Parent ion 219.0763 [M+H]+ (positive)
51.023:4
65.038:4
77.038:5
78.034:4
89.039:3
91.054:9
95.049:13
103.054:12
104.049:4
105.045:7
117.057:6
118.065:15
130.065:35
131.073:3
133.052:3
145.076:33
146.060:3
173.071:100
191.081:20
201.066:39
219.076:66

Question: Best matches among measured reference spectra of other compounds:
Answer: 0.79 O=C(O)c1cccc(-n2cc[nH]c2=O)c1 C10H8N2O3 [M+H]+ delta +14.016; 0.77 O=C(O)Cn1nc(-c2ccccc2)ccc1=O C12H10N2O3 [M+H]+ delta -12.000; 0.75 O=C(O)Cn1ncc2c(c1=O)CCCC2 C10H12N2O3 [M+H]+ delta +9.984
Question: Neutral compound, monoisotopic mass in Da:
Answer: 218.0691
Question: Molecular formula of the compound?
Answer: C11H10N2O3
Question: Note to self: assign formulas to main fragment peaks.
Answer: 201.066 C11H9N2O2+, 173.071 C10H9N2O+, 145.076 C9H9N2+
Question: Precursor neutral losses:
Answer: H2O (water) to 201.066, CH2O2 (formic acid (or H2O + CO)) to 173.071
Question: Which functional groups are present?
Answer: carboxylic acid; benzene ring; imidazole
Question: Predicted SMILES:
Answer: Cc1c[nH]c(=O)n1-c1cccc(C(=O)O)c1
Question: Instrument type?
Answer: Orbitrap ID-X, MSn scans merged into one pseudo-MS2
Question: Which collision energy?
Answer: stepped or merged NCE 20/40/45/60
